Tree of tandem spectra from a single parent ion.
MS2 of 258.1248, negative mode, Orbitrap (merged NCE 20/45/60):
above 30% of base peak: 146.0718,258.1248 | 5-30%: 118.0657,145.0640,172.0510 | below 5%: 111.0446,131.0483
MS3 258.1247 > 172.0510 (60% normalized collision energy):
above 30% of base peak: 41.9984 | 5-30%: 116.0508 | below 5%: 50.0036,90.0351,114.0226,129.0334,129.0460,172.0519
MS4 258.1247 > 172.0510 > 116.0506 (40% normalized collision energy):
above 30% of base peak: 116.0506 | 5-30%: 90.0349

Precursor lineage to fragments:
C14H16N3O2- -(C5H10O)-> C9H6N3O- -(CN2O)-> C8H6N-
Which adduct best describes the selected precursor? [M-H]-. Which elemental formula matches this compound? C14H17N3O2. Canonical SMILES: Cc1[nH]nc2cc(NC(=O)C3CCOCC3)ccc12.
